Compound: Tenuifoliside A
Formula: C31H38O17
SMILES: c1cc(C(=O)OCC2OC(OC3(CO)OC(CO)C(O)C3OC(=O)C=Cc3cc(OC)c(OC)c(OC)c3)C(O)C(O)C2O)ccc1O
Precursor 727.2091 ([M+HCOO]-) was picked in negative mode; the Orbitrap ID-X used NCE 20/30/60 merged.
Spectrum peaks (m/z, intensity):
strong (>30%): 93.0342 [C6H5O-] 137.0242 [C7H5O3-]
medium (5-30%): 179.0347 [C9H7O4-] 223.0604 [C11H11O5-] 237.0759 [C12H13O5-] 239.0551 [C11H11O6-] 281.0649 [C13H13O7-] 443.1169 [C19H23O12-]
